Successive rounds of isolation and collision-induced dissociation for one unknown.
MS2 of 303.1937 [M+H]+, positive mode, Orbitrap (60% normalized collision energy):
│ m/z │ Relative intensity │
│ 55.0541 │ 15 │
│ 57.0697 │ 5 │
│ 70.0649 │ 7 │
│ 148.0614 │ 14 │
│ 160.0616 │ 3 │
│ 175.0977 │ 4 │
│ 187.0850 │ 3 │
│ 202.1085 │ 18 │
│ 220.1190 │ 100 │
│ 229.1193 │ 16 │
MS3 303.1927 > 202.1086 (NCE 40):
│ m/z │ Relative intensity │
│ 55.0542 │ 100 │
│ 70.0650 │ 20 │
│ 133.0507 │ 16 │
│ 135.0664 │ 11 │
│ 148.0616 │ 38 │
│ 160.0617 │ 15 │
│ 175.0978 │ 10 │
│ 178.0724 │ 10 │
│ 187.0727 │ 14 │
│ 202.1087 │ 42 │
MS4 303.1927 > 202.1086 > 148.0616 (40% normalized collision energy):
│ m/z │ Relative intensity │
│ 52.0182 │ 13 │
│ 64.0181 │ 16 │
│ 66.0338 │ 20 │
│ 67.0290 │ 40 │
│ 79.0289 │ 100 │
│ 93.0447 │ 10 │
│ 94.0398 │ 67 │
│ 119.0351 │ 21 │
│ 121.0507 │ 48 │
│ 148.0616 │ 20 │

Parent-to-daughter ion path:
C15H23N6O+ -(C5H11NO)-> C10H12N5+ -(C4H6)-> C6H6N5+
Formula: C15H22N6O
Smiles: Cn1ncc2c(N3CCCC3)nc(C(=O)NCC(C)C)nc21
